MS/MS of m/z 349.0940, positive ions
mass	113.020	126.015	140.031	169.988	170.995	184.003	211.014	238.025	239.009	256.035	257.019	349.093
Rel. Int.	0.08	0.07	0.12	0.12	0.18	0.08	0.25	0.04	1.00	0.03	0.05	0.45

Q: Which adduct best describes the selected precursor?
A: [M+H]+
Q: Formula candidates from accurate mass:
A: C16H14F2N4OS (+3.1 ppm), C12H20ClF3N2O2S (-5.4 ppm), C15H18F2O5S (+7.0 ppm), C14H24Cl2F2OS (-7.4 ppm); 105 CHNOPSFCl formulas within 10 ppm
Q: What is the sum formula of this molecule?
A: C16H14F2N4OS
Q: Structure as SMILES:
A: N#CC1CCCC1NC(=O)c1csc(Nc2cc(F)cc(F)c2)n1
Q: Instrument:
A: Bruker timsTOF Pro 2
Q: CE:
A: 20/40/60 eV combined
Q: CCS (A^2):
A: 184.2
